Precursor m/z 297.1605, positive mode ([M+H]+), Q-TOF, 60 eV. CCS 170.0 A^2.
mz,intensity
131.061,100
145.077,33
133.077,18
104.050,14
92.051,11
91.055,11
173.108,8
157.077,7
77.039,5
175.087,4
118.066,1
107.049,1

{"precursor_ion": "C18H21N2O2+", "formula": "C18H20N2O2", "rdbe": "10", "groups": "alcohol, benzene ring, imidazole", "smiles": "Cc1ccccc1OCC(O)Cn1c(C)nc2ccccc21", "name": "1-(2-methyl-1H-1,3-benzodiazol-1-yl)-3-(2-methylphenoxy)propan-2-ol"}
